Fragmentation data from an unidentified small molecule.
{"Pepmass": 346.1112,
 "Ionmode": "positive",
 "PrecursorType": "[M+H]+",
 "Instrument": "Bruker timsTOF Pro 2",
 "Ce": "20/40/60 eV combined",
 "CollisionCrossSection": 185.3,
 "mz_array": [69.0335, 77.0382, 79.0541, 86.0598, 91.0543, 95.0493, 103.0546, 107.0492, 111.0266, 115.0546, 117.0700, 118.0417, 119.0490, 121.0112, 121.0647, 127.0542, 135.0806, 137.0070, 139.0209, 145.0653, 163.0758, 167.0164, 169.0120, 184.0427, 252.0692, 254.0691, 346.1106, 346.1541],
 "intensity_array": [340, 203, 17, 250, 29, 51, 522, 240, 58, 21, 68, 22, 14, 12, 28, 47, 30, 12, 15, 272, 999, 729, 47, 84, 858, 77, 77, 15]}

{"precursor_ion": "C18H20NO4S+", "diagnostic_ions": "77.0382 = phenyl", "formula": "C18H19NO4S", "groups": "amide; benzene ring", "smiles": "O=C(CCCOc1ccccc1)NC1CS(=O)(=O)c2ccccc21"}
